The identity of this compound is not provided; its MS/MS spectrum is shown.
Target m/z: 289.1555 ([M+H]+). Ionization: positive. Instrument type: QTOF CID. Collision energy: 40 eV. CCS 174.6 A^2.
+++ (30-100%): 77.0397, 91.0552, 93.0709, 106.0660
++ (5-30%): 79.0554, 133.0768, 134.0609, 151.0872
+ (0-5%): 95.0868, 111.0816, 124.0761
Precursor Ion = C16H21N2O3+
Formula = C16H20N2O3
Rdbe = 8
Name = rac-(1R,5R,6S)-6-(6-ethylpyridine-2-amido)bicyclo[3.2.0]heptane-3-carboxylic acid
Smiles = CCc1cccc(C(=O)NC2CC3CC(C(=O)O)CC32)n1
